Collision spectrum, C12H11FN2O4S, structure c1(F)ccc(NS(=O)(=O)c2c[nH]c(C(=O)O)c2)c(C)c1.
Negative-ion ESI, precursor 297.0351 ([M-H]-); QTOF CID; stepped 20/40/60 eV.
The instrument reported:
m/z 253.045[100](C11H10FN2O2S-) 297.035[37](C12H10FN2O4S-) 128.989[27](C4H3NO2S-) 187.011[16](C7H6FNO2S-) 189.083[14] 124.056[11](C7H7FN-) 149.052[11] 81.022[10](C4H3NO-) 123.049[7](C7H6FN-) 109.017[5](C5H3NO2-) 172.979[4](C5H3NO4S-) 148.057[3] 129.996[3](C4H4NO2S-) 204.014[2] 66.035[2](C4H4N-).
Ion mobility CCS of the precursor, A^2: 157.6
